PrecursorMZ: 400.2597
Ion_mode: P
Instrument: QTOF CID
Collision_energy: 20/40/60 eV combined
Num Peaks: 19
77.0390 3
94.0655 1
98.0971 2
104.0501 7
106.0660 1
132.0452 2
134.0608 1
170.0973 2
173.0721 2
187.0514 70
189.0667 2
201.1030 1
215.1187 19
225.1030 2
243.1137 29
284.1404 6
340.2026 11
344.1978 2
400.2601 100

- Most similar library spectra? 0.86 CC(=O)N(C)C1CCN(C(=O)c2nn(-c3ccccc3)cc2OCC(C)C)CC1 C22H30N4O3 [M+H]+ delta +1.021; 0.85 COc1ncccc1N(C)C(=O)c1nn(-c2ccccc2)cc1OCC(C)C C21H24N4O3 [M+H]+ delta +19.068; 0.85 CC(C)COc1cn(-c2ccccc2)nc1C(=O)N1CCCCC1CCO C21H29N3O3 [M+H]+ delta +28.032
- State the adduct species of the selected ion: [M+H]+
- Formula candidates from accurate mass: C23H33N3O3 (+0.6 ppm), C17H34N7O2P (+3.2 ppm), C16H30FN9O2 (+4.4 ppm), C15H38ClN7OS (-5.7 ppm), C20H34F5NO (-9.1 ppm); 46 CHNOPSFCl formulas within 10 ppm
- What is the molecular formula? C23H33N3O3
- MS2 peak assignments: 340.2026 C20H26N3O2+; 243.1137 C14H15N2O2+; 215.1187 C13H15N2O+; 187.0514 C10H7N2O2+; 104.0501 C7H6N+
- Characteristic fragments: 77.0390 = phenyl
- Contained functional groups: amide; benzene ring; pyrazole
- What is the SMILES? CCCOC1CCCN(C(=O)c2nn(-c3ccccc3)cc2OCC(C)C)CC1
